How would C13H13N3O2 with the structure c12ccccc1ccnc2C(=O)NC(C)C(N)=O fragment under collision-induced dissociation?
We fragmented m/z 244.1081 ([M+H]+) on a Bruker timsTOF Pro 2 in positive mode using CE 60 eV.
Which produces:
129.045(35)
128.050(1000) <C9H6N+>
102.034(41)
101.039(328)
77.039(139) <C6H5+>
75.023(75)
